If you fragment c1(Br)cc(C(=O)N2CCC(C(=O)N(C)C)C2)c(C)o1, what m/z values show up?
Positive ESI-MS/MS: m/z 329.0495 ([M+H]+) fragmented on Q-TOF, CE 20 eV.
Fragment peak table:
• 72.0449 — 0.03 C3H6NO+;
• 141.1030 — 0.04 C7H13N2O+;
• 143.1187 — 0.07 C7H15N2O+;
• 144.1024 — 0.04;
• 169.0980 — 0.51 C8H13N2O2+;
• 186.9398 — 1.00 C6H4BrO2+;
• 249.1255 — 0.03 C13H17N2O3+;
• 283.9933 — 0.10 C11H11BrNO3+;
• 329.0501 — 0.98 C13H18BrN2O3+
